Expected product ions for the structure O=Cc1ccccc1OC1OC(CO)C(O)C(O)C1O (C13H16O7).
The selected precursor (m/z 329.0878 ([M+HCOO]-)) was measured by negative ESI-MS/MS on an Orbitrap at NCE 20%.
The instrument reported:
[44.9977 [64] | 121.0288 [100]]
